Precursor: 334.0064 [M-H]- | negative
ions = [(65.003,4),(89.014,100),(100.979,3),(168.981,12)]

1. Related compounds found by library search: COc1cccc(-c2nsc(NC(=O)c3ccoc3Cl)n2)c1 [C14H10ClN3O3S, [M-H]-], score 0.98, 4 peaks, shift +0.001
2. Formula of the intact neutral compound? C14H10ClN3O3S
3. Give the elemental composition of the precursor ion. C14H9ClN3O3S-
4. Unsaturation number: 11
5. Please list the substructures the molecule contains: amide; methoxy; benzene ring; furan; aryl chloride
6. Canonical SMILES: COc1ccc(-c2nsc(NC(=O)c3ccoc3Cl)n2)cc1
7. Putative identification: 2-chloro-N-[3-(4-methoxyphenyl)-1,2,4-thiadiazol-5-yl]furan-3-carboxamide
8. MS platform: Bruker timsTOF Pro 2
9. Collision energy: 60 eV
10. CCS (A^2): 177.3
